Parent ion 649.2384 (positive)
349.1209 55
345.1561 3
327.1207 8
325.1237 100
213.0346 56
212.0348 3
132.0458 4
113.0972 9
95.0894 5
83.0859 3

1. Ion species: [2M+H]+
2. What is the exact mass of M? 324.1144
3. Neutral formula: C15H20N2O4S
4. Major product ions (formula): 132.0458 C8H6NO+, 113.0972 C7H13O+
5. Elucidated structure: CC(NS(=O)(=O)Cc1noc2ccccc12)C1CCOCC1
6. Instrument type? Bruker timsTOF Pro 2
7. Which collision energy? stepped 20/40/60 eV
8. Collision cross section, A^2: 236.7
